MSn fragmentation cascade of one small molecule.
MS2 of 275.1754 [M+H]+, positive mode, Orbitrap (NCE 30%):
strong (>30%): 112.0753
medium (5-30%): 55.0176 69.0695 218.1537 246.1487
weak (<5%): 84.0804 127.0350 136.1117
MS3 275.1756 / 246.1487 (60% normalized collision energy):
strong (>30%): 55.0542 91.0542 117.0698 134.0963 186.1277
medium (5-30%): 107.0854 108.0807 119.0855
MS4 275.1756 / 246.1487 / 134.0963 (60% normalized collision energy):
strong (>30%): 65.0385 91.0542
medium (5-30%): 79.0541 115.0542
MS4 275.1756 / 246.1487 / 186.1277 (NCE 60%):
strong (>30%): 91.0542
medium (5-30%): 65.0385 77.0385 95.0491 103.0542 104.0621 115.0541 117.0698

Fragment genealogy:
C16H23N2O2+, minus CH3N gives C15H20NO2+, minus C6H8O2 gives C9H12N+
C16H23N2O2+, minus CH3N gives C15H20NO2+, minus C2H4O2 gives C13H16N+
1. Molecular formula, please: C16H22N2O2
2. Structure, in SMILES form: CCc1cc(NC(=O)C2(C)CCC(=O)NC2)ccc1C
